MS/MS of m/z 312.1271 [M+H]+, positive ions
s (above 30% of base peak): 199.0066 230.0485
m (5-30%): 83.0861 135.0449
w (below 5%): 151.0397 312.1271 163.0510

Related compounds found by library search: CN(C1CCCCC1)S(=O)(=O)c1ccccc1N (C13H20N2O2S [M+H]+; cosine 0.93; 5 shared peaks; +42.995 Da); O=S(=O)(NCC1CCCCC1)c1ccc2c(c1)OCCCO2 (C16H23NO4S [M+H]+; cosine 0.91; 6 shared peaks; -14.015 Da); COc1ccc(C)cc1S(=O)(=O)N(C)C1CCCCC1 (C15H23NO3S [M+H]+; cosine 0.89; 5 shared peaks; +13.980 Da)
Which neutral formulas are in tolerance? C16H17N5S (-2.1 ppm), C15H21NO4S (+2.2 ppm), C11H20F2N3O3P (-3.9 ppm), C8H16ClF2N9 (+4.2 ppm), C15H18FNO5 (+9.4 ppm); 34 CHNOPSFCl formulas within 10 ppm
Determine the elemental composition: C15H21NO4S
Annotate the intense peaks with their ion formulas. 230.0485 C9H12NO4S+, 199.0066 C8H7O4S+, 135.0449 C8H7O2+, 83.0861 C6H11+
Molecular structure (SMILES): C1COc2cc(S(=O)(=O)N(C)C3CC(C)(C)C3)ccc2O1
Instrument: Bruker timsTOF Pro 2
Energy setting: 20 eV
Collision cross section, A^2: 169.4
